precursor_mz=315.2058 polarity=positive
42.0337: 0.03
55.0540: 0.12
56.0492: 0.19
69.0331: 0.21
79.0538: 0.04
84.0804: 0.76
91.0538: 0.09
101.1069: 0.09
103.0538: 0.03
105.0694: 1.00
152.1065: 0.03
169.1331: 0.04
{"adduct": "[M+H]+", "formula": "C19H26N2O2", "fragments": "105.0694 C8H9+, 84.0804 C5H10N+, 69.0331 C4H5O+, 56.0492 C3H6N+, 55.0540 C4H7+", "diagnostic_ions": "91.0538 = benzyl/tropylium, 84.0804 = tetrahydropyridinium (piperidine type)", "smiles": "C(C)(CC(=O)N1CCC(NC(=O)C2CC2)CC1)c1ccccc1", "instrument": "Orbitrap ID-X", "collision_energy": "NCE 60%"}
